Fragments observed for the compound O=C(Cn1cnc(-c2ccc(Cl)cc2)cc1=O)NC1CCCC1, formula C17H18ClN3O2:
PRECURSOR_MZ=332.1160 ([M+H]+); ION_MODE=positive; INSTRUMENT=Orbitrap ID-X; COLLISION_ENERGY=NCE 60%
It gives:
55.0175,67 | 58.0284,28 | 67.0539,14 | 84.0804,20 | 137.0147,19 | 163.0388,17 | 180.0208,26 | 207.0317,100.
